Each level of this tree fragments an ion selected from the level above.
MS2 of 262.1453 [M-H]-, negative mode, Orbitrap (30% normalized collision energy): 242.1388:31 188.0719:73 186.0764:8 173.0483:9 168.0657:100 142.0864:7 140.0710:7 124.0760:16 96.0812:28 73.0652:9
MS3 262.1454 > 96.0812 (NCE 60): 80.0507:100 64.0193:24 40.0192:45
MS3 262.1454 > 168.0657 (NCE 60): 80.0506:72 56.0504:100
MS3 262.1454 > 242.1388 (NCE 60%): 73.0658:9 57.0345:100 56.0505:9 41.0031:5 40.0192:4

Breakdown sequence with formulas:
C12H21FNO4- -(C6H11FO4)-> C6H10N-
C12H21FNO4- -(C4H11FO)-> C8H10NO3-
C12H21FNO4- -(FH)-> C12H20NO4-
Q: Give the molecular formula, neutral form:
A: C12H22FNO4
Q: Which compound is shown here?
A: 4-fluoro-4-methyl-2-[methyl-[(2-methylpropan-2-yl)oxycarbonyl]amino]pentanoic acid
Q: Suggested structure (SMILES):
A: CN(C(=O)OC(C)(C)C)C(CC(C)(C)F)C(=O)O
